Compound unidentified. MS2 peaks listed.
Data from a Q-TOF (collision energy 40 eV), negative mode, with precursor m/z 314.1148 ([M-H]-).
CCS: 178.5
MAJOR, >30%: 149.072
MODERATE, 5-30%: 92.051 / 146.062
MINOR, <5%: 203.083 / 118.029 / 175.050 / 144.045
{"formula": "C16H17N3O4", "smiles": "CNC(=O)c1cccc(NC(=O)CCNC(=O)c2ccco2)c1"}
